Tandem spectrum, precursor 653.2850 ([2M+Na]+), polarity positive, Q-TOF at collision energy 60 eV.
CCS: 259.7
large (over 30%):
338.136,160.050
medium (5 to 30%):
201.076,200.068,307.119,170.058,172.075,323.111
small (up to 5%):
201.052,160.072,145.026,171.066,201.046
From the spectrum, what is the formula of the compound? C18H21NO4
Parent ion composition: C36H42N2NaO8+
Output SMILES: COc1ccccc1CNC(=O)COc1ccc(C)cc1OC
Any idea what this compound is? 2-(2-methoxy-4-methylphenoxy)-N-[(2-methoxyphenyl)methyl]acetamide
